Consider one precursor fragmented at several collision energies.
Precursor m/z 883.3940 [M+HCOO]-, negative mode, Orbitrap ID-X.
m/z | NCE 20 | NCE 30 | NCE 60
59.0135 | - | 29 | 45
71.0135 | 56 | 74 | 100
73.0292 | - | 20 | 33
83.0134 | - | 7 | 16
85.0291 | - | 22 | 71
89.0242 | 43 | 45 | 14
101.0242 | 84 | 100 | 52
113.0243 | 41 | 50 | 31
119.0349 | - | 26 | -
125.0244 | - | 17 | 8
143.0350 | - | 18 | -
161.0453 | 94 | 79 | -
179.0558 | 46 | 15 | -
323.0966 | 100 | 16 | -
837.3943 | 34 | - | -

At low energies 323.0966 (C12H19O10-) dominates the spectrum; 71.0135 (C3H3O2-) does so at high energies.
{"fragments": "323.0966 C12H19O10-; 179.0558 C6H11O6-; 161.0453 C6H9O5-; 143.0350 C6H7O4-; 125.0244 C6H5O3-; 119.0349 C4H7O4-; 113.0243 C5H5O3-; 101.0242 C4H5O3-", "formula": "C42H62O17", "class": "Organooxygen compounds / Carbohydrates and carbohydrate conjugates", "np_class": "Terpenoids; Steroids", "smiles": "COC1CC(OC2CCC3(C)C(CCC45OC46CC=C(C4=CC(=O)OC4)C6(C)CCC35)C2)OC(C)C1OC1OC(COC2OC(CO)C(O)C(O)C2O)C(O)C(O)C1O", "name": "Dehydroadynerigenin beta-neritrioside", "reported_from": "Nerium oleander"}
